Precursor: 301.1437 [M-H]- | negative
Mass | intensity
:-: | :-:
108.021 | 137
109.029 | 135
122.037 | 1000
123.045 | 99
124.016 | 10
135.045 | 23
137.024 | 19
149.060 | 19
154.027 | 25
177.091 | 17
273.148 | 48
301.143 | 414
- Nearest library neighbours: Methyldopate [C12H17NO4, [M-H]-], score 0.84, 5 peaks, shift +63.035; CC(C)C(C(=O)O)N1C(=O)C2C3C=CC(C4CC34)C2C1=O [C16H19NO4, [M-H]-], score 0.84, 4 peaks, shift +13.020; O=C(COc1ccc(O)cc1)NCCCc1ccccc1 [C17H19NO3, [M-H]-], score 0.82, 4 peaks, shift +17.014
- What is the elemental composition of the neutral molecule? C18H22O4
- Calculated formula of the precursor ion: C18H21O4-
- What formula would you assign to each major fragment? 122.037 C7H6O2-, 109.029 C6H5O2-, 108.021 C6H4O2-
- Canonical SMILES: CC(Cc1ccc(O)c(O)c1)C(C)Cc1ccc(O)c(O)c1
- So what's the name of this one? Masoprocol
- Instrument: Orbitrap ID-X
- Energy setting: NCE 45
